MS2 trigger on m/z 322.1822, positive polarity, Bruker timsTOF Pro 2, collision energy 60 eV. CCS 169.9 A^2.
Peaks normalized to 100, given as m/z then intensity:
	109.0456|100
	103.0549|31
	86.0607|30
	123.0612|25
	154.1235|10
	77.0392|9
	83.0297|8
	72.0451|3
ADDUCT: [M+H]+
FORMULA: C18H24FNO3
SMILES: O=C(CCc1ccc(F)cc1)N1CCOCC1C1CCCC1O
